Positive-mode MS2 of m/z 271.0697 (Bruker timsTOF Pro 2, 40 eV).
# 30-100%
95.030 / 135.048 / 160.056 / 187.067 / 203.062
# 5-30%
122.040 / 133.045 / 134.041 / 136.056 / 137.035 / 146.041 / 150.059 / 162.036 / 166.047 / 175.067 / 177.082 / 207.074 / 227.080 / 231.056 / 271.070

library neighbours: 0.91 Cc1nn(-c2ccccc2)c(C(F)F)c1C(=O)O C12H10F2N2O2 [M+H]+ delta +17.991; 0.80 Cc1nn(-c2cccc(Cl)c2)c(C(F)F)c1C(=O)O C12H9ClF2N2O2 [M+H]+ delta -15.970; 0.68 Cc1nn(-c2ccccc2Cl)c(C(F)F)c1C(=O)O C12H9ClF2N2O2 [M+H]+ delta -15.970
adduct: [M+H]+
candidate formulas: C14H13ClF2O (+0.5 ppm), C12H9F3N2O2 (+3.0 ppm), C11H20Cl2OS (+4.6 ppm); 32 CHNOPSFCl formulas within 10 ppm
formula: C12H9F3N2O2
smiles: Cc1nn(-c2cccc(F)c2)c(C(F)F)c1C(=O)O
name: 5-(difluoromethyl)-1-(3-fluorophenyl)-3-methyl-1H-pyrazole-4-carboxylic acid
